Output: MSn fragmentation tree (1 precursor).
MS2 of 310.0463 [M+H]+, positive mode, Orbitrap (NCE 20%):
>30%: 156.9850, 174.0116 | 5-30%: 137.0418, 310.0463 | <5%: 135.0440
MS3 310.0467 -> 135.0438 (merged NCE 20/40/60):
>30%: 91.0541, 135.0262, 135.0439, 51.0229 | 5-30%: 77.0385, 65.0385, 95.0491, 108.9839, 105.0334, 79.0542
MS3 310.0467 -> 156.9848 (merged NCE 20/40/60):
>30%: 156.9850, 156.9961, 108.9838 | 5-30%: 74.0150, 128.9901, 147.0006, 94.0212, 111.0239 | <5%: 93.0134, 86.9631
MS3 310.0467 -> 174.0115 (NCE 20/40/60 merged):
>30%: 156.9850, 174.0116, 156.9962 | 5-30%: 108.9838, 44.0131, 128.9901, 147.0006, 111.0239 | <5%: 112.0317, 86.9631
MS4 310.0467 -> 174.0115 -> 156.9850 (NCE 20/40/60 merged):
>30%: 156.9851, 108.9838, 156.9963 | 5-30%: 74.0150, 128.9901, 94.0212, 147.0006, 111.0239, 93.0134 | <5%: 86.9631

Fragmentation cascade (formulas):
C15H14ClFNOS+ -(C8H11NS)-> C7H3ClFO+
C15H14ClFNOS+ -(C8H8S)-> C7H6ClFNO+ -(H3N)-> C7H3ClFO+
- Which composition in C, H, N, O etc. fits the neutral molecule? C15H13ClFNOS
- Top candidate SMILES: O=C(NCC1(c2ccsc2)CC1)c1ccc(F)cc1Cl
